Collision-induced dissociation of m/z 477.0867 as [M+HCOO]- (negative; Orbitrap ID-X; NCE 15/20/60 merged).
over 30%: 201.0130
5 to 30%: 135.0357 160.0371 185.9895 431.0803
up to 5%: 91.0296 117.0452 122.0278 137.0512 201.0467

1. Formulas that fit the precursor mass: C12H22FN4O8PS (+1.2 ppm), C17H16F4N4O3S (+1.3 ppm), C16H27Cl2FN2O2S2 (+2.3 ppm), C13H25ClN4O6S2 (-4.4 ppm), C16H20F4O7S (+4.4 ppm); 157 CHNOPSFCl formulas within 5 ppm
2. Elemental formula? C17H16F4N4O3S
3. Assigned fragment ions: 431.0803 C17H15F4N4O3S-
4. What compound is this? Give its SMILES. CN1c2ccc(F)cc2N(CCNC(=O)Nc2ccccc2C(F)(F)F)S1(=O)=O
